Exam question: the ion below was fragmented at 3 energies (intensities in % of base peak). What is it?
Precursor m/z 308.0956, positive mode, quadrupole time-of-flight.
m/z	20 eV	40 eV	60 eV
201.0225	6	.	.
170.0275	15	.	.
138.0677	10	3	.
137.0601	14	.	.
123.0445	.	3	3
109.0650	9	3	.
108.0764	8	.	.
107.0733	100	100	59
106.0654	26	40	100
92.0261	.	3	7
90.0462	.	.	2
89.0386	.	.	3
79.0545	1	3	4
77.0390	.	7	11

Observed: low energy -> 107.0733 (C7H9N+) base peak; high energy -> 106.0654 (C7H8N+) base peak.
Question: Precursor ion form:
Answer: [M+H]+
Question: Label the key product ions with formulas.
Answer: 170.0275 C7H8NO2S+, 137.0601 C8H9O2+, 107.0733 C7H9N+, 106.0654 C7H8N+, 77.0390 C6H5+
Question: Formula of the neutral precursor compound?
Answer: C15H17NO4S
Question: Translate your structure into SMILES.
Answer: COc1ccc(OC)c(S(=O)(=O)Nc2ccccc2C)c1
